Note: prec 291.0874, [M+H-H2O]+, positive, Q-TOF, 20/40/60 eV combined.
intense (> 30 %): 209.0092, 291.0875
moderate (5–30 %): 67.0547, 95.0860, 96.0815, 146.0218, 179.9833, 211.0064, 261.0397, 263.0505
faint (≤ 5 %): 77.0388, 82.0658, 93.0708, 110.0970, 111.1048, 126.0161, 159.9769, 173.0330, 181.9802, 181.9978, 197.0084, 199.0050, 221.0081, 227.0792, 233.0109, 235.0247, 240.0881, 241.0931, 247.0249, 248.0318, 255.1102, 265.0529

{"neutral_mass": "308.0903", "precursor_ion": "C13H15ClF3N2+", "fragments": "261.0397 C11H9ClF3N2+; 209.0092 C7H5ClF3N2+; 197.0084 C6H5ClF3N2+; 179.9833 C6H2ClF3N+; 146.0218 C6H3F3N+; 96.0815 C6H10N+; 95.0860 C7H11+; 67.0547 C5H7+", "formula": "C13H16ClF3N2O", "rdbe": "5", "groups": "alcohol, aniline nitrogen, pyridine, pyrrolidine, trifluoromethyl, aryl chloride", "smiles": "CC(C)(O)C1CCCN1c1ncc(C(F)(F)F)cc1Cl"}
